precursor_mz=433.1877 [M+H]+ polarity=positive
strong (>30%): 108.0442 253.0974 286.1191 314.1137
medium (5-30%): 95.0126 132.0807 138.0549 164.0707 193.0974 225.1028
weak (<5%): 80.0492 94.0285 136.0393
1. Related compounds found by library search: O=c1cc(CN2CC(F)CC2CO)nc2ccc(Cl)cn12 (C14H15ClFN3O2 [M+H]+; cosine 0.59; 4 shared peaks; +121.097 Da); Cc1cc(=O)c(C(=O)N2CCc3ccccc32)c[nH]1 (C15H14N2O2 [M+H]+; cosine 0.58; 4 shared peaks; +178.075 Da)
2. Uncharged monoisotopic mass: 432.1798
3. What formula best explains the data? C24H24N4O4
4. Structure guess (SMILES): O=C(c1ccco1)N1CCN(C(=O)c2cccn2CC(=O)N2CCc3ccccc32)CC1
5. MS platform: Orbitrap ID-X
6. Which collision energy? stepped or merged NCE 20/30/60
